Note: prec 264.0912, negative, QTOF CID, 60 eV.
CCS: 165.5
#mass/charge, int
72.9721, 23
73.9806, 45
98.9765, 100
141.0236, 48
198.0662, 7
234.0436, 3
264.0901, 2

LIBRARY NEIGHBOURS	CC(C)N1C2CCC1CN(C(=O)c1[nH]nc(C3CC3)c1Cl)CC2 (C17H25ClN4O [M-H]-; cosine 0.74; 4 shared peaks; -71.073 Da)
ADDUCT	[M-H]-
CANDIDATE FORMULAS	C13H16ClN3O (+1.1 ppm), C9H17FN3O3P (-2.6 ppm), C11H15N5OS (-4.7 ppm), C11H21ClNO2P (-5.2 ppm), C14H11N5O (+8.0 ppm); 19 CHNOPSFCl formulas within 10 ppm
FORMULA	C13H16ClN3O
FRAGMENTS	198.0662 C11H8N3O-, 141.0236 C6H6ClN2-, 98.9765 C3ClN2-
RDBE	7
NAME	2-(4-chloro-3-cyclopropyl-1H-pyrazole-5-carbonyl)-2-azabicyclo[2.2.1]heptane
SMILES	O=C(c1[nH]nc(C2CC2)c1Cl)N1CC2CCC1C2
